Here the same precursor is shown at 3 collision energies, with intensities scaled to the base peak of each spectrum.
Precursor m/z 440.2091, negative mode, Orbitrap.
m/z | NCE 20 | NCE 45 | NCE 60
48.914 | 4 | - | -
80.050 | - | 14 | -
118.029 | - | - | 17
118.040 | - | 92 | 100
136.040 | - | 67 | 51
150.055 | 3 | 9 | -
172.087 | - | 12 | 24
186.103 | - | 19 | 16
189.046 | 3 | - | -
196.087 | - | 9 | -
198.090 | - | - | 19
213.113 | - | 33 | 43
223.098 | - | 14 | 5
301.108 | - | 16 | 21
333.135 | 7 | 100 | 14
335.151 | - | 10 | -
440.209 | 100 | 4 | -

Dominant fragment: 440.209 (C26H26N5O2-) at low energy, 118.040 (C6H4N3-) at high energy.
ADDUCT	[M-H]-
FRAGMENTS	335.151 C19H19N4O2-, 333.135 C19H17N4O2-, 301.108 C18H13N4O-, 223.098 C13H11N4-, 213.113 C12H13N4-, 198.090 C11H10N4-, 186.103 C11H12N3-, 172.087 C10H10N3-
FORMULA	C26H27N5O2
SMILES	C1N(C(=O)c2ccccc2OC)CCCC12Nc1cccnc1N=C2NCc1ccccc1
